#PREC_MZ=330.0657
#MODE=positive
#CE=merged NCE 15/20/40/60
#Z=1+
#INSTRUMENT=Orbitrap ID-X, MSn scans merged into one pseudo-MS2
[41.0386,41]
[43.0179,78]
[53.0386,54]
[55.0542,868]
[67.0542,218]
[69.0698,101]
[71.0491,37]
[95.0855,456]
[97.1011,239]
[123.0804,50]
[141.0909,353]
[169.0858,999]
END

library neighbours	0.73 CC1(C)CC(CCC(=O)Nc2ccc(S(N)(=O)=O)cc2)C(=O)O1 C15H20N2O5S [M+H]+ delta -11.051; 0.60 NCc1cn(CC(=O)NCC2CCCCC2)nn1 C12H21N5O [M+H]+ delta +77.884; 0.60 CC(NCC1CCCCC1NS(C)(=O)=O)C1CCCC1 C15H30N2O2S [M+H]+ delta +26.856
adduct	[M+H]+
candidate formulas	C8H10F3N5O6 (+0.3 ppm), C15H17Cl2NO3 (-0.4 ppm), C7H16F4N3O3PS (-0.6 ppm); 40 CHNOPSFCl formulas within 5 ppm
formula	C15H17Cl2NO3
groups	lactone, amide, benzene ring, aryl chloride
smiles	CC1CC(CC(C)C(=O)Nc2cc(Cl)ccc2Cl)C(=O)O1
name	N-(2,5-dichlorophenyl)-2-methyl-3-(5-methyl-2-oxotetrahydro-3-furanyl)propanamide
